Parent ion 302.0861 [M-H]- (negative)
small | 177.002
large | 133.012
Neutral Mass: 303.0929
Candidate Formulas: C16H17NO3S (+1.5 ppm), C16H15ClFN3 (-1.6 ppm), C13H18FNO4S (-2.2 ppm); 21 CHNOPSFCl formulas within 5 ppm
Formula: C16H17NO3S
Smiles: O=C(O)CC1CCCCN1C(=O)c1cccc2ccsc12
Instrument: Orbitrap ID-X
Collision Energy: NCE 60%
